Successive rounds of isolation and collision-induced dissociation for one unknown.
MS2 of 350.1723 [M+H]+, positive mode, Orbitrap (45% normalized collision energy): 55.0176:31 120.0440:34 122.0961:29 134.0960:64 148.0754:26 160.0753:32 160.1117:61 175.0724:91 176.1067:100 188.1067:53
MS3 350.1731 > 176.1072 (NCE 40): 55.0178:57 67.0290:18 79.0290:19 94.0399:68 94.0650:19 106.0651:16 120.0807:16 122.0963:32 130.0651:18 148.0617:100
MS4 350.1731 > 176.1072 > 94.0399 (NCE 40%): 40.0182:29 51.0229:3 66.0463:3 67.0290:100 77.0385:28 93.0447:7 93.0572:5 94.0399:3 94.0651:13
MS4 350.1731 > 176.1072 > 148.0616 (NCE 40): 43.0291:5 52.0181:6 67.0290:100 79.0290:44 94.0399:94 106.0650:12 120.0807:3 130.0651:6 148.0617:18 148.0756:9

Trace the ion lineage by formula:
C18H20N7O+ -(C7H6N6)-> C11H14NO+
FORMULA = C18H19N7O
SMILES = CCN(C(=O)C1CN(c2cc(-n3cncn3)ncn2)C1)c1ccccc1
